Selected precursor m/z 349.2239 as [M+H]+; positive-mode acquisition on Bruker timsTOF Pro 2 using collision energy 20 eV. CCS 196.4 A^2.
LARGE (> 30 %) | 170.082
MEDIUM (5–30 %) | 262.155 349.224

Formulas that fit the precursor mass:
C11H28N10OS (-0.6 ppm), C18H28N4O3 (+1.4 ppm), C17H32O7 (+5.2 ppm), C15H29F5N2O (-9.7 ppm); 21 CHNOPSFCl formulas within 10 ppm
Give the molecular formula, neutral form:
C18H28N4O3
So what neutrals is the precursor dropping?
C4H9NO (morpholine) to 262.155
Write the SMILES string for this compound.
O=C(CCC(=O)N1CCOCC1)Nc1cc(CC2CCCCC2)n[nH]1
